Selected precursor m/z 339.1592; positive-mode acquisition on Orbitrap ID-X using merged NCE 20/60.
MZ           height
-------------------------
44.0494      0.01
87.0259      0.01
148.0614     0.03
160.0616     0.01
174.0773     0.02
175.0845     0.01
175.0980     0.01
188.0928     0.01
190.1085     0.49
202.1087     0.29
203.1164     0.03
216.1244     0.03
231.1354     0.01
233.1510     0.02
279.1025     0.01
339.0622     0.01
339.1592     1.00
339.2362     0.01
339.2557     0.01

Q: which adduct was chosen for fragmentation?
[M+H]+
Theoretical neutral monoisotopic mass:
338.1525
Which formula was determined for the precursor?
C14H23N6O2S+
Give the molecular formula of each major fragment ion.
216.1244 C11H14N5+; 202.1087 C10H12N5+; 190.1085 C9H12N5+
Assignment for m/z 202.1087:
C10H12N5+
Loss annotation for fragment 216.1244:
C3H9NO2S
Suggest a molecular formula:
C14H22N6O2S
Ring/double-bond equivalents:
7
What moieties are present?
aniline nitrogen; sulfonamide; pyrrolidine; pyrazole; pyrimidine
Annotated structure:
CCCS(=O)(=O)NCCn1ncc2c(N3CCCC3)ncnc21
